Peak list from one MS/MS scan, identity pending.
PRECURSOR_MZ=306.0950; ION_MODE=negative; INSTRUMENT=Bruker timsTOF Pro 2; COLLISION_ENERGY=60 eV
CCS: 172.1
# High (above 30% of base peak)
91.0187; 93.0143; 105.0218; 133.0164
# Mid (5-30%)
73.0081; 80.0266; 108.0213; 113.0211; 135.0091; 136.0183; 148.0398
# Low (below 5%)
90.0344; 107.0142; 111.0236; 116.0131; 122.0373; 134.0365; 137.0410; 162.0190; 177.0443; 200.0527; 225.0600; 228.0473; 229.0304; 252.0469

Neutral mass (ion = [M-H]-): 306.0950 + 1.0073 = 307.1023 Da.
Of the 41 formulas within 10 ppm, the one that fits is C16H15F2NO3 (+0.9 ppm, RDBE 9).
Fragment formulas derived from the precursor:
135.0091 C7H3O3-, loss of C9H11F2N
133.0164 C7H3NO2-, loss of C9H11F2O
113.0211 C6H3F2-, loss of C10H11NO3
108.0213 C6H4O2-, loss of C10H10F2NO
105.0218 C6H3NO-, loss of C10H11F2O2
93.0143 C6H2F-, loss of C10H12FNO3
91.0187 C6H3O-, loss of C10H11F2NO2
80.0266 C5H4O-, loss of C11H10F2NO2
73.0081 C6H-, loss of C10H13F2NO3
Give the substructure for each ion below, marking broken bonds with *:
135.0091 *Oc1ccc(C(*)=O)c(O)c1
133.0164 *NC(=O)c1ccc(*)cc1O
113.0211 *c1ccc(F)cc1F
108.0213 *Oc1ccc(*)c(O)c1
It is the C16H15F2NO3 compound drawn as COc1ccc(C(=O)NC(C)c2ccc(F)cc2F)c(O)c1.
